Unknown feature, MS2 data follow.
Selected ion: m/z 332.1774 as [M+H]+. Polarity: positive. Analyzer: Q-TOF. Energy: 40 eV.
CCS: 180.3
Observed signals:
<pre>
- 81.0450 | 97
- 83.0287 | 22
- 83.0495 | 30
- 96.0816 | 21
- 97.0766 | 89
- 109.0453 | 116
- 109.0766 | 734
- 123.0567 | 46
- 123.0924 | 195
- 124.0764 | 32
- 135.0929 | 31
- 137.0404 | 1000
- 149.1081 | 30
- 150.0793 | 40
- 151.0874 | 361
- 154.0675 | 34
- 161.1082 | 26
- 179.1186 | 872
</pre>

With [M+H]+ as the ion type, we get M = 332.1774 - 1.0073 = 331.1701.
34 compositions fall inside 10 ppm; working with C18H22FN3O2 (+1.6 ppm; RDBE 9).
So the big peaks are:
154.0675 C8H9FNO+, loss of C10H14N2O
150.0793 C8H10N2O+, loss of C10H13FNO
137.0404 C8H6FO+, loss of C10H17N3O
109.0453 C7H6F+, loss of C11H17N3O2; fluorobenzyl
97.0766 C5H9N2+, loss of C13H14FNO2
81.0450 C4H5N2+, loss of C14H18FNO2
Match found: C18H22FN3O2 / CCn1cc(C2OCCCC2NC(=O)c2cc(C)ccc2F)cn1
